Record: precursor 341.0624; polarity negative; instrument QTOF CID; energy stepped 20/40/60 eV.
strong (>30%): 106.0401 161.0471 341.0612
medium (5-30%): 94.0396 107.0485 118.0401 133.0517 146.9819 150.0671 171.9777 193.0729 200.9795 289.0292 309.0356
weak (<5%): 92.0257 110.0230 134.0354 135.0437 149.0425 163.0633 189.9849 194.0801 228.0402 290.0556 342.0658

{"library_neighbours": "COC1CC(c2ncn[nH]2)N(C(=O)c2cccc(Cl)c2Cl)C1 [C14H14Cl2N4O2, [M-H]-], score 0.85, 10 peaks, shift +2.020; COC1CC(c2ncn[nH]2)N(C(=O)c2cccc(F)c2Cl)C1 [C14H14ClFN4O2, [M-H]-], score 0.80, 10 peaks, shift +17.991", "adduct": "[M-H]-", "candidate_formulas": "C14H13ClF2N4O2 (+0.5 ppm), C16H13F3O5 (-5.4 ppm), C17H17F3S2 (-7.9 ppm), C14H12F2N2O6 (+9.7 ppm); 112 CHNOPSFCl formulas within 10 ppm", "formula": "C14H13ClF2N4O2", "neutral_losses": "CH4O (methanol) to 309.0356", "groups": "amide; methoxy; benzene ring; pyrrolidine; aryl fluoride; aryl chloride", "smiles": "COC1CC(c2ncn[nH]2)N(C(=O)c2cc(F)c(F)cc2Cl)C1"}
